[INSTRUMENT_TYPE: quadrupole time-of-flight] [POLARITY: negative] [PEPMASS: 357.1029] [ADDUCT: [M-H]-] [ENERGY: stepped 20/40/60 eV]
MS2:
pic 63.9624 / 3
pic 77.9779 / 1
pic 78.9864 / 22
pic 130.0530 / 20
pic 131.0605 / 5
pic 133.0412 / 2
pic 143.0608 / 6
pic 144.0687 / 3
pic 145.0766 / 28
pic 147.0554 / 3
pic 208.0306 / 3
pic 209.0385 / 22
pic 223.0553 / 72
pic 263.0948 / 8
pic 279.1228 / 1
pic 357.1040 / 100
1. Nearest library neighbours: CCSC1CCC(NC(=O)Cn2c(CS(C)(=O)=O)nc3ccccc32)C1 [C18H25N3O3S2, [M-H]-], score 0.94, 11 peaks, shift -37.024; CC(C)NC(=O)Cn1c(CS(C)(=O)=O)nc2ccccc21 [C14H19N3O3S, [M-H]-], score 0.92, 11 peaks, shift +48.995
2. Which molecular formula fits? C17H18N4O3S
3. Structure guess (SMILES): CS(=O)(=O)Cc1nc2ccccc2n1CC(=O)NCc1ccccn1
